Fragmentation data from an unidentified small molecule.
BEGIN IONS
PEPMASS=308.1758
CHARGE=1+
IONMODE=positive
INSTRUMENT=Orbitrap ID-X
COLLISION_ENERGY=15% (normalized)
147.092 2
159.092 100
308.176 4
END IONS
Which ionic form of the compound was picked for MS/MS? [M+H]+. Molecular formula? C19H21N3O. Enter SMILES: CCn1nc(CNC(=O)c2cc(C)cc(C)c2)c2ccccc21.
